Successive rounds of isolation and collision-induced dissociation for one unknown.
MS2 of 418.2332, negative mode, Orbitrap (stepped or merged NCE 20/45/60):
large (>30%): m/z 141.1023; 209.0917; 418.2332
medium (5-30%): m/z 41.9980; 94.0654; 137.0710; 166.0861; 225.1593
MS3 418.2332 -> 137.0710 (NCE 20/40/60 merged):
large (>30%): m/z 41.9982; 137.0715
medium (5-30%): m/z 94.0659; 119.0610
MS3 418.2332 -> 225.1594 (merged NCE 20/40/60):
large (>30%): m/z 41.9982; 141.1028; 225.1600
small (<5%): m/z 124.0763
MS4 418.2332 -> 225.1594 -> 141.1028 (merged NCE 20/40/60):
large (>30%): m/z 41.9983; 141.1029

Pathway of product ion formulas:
C22H32N3O5- -(C15H23NO4)-> C7H9N2O-
C22H32N3O5- -(C10H11NO3)-> C12H21N2O2- -(C5H8O)-> C7H13N2O-
adduct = [M-H]-
formula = C22H33N3O5
smiles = CCOC(=O)c1c(C)[nH]c(C(=O)N2CCC(CC(=O)NCC3CCCO3)CC2)c1C
